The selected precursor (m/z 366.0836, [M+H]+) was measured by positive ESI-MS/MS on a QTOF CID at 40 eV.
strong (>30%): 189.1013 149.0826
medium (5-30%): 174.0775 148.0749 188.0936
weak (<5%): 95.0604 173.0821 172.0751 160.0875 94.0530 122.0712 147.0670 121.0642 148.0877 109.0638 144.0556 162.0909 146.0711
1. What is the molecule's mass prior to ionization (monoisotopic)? 365.0758
2. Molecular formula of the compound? C15H13F2N5O2S
3. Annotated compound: 2,4-difluoro-N-[3-methyl-1-(6-methylpyridazin-3-yl)-1H-pyrazol-5-yl]benzene-1-sulfonamide
4. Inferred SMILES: c1cc(F)cc(F)c1S(=O)(=O)Nc1cc(C)nn1-c1ccc(C)nn1
